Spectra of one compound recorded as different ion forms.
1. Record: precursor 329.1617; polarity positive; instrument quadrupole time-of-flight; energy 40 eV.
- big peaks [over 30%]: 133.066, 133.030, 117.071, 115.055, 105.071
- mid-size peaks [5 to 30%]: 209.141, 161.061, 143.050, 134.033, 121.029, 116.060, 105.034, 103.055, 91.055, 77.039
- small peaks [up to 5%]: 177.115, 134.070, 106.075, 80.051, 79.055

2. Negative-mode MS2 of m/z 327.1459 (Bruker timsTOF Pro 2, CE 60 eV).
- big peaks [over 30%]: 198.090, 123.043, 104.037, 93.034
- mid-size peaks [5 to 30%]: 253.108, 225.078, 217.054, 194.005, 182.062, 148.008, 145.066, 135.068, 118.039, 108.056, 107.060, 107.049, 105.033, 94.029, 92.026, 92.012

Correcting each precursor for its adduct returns 328.1544 from 329.1617 as [M+H]+, 328.1532 from 327.1459 as [M-H]-.
formula: C17H20N4O3
fragments: from the [M+H]+ precursor, 133.066 C9H9O+, 133.030 C8H5O2+, 117.071 C9H9+, 115.055 C9H7+, 105.071 C8H9+
smiles: c1(OC2CC2)ccccc1C(=O)N1CC(OC)C(c2c[nH]nn2)C1
